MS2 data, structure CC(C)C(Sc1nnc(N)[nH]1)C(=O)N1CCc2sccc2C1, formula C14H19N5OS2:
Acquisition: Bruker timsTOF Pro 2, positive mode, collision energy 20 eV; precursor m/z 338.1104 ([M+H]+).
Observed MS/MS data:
111.027/2 = C6H7S+
140.054/44 = C7H10NS+
166.033/4 = C8H8NOS+
171.071/51 = C6H11N4S+
199.066/100 = C7H11N4OS+
338.111/20 = C14H20N5OS2+
